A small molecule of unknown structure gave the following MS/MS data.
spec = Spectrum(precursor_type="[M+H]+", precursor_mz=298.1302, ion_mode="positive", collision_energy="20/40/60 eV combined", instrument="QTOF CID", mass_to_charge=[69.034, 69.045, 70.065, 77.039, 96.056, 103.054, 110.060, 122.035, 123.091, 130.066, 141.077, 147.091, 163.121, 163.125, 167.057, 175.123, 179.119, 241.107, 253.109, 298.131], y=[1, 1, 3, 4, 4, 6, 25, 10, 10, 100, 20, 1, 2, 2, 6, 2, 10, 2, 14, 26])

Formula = C15H15N5O2
Smiles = NC(=O)Cn1cc(NC(=O)Cc2c[nH]c3ccccc23)cn1
